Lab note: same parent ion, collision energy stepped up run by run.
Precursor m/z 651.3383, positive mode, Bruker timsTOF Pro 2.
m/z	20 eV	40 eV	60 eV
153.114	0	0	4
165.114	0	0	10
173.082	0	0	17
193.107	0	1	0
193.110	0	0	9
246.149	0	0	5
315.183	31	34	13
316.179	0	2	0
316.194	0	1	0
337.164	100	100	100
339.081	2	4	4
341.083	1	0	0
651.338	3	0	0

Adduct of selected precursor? [2M+Na]+. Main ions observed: 337.164 C17H22N4NaO2+; 173.082 C9H9N4+. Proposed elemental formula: C17H22N4O2. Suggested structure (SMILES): CCc1ccccc1OCC(=O)N1CCCCC1c1nc[nH]n1. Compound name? 2-(2-ethylphenoxy)-1-[2-(1H-1,2,4-triazol-3-yl)piperidin-1-yl]ethan-1-one.
